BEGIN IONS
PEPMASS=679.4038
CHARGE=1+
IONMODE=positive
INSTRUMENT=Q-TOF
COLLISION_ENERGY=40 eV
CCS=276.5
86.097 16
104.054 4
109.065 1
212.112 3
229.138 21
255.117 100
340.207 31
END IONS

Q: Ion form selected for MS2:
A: [2M+H]+
Q: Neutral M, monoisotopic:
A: 339.1980
Q: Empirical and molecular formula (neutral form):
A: C17H29N3O2S
Q: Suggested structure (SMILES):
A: O=C(NC1CCCC1)NC1CCC(C(=O)N2CCSCC2)CC1
Q: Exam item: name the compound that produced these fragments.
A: 3-cyclopentyl-1-[4-(thiomorpholine-4-carbonyl)cyclohexyl]urea
